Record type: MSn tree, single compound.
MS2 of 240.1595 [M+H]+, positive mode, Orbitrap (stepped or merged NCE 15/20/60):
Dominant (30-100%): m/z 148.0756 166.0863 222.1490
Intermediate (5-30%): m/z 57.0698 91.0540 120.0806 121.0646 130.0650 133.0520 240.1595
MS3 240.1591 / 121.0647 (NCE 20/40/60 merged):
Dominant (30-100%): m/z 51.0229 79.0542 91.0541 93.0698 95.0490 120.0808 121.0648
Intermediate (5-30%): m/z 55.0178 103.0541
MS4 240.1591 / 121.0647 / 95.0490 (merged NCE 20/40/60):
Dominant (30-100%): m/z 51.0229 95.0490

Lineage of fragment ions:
C13H22NO3+, minus C5H13NO2 gives C8H9O+, minus C2H2 gives C6H7O+
Q: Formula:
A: C13H21NO3
Q: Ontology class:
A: Benzyl alcohols
Q: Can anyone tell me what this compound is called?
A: Salbutamol
Q: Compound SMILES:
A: CC(C)(C)NCC(O)c1ccc(O)c(CO)c1
